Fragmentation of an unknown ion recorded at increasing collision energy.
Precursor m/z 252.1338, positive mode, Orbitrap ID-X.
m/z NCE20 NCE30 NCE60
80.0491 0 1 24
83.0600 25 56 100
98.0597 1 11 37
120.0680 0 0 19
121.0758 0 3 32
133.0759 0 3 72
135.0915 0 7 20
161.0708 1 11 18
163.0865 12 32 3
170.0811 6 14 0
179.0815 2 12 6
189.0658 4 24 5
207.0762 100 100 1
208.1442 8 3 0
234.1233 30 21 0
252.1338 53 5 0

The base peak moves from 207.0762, C10H11N2O3+, at the lowest energy to 83.0600, C4H7N2+, at the highest.
- Adduct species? [M+H]+
- Can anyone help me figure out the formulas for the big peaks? 234.1233 C12H16N3O2+; 207.0762 C10H11N2O3+; 189.0658 C10H9N2O2+; 179.0815 C9H11N2O2+; 170.0811 C8H12NO3+; 163.0865 C9H11N2O+; 161.0708 C9H9N2O+; 135.0915 C8H11N2+
- Molecular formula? C12H17N3O3
- Please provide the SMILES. CCN1C(=O)CCC(C(=O)O)C1c1nccn1C
